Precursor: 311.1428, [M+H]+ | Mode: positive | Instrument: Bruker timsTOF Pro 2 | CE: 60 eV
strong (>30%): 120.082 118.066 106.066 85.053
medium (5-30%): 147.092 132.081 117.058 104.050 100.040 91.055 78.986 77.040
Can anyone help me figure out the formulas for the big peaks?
132.081 C9H10N+; 120.082 C8H10N+; 118.066 C8H8N+; 106.066 C7H8N+; 85.053 C4H7NO+
Diagnostic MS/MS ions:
77.040 = phenyl
Predicted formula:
C15H22N2O3S
Substructures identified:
amide; aniline nitrogen; benzene ring; piperazine
Structure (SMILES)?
CCC1CN(c2ccccc2)CCN1C(=O)CS(C)(=O)=O
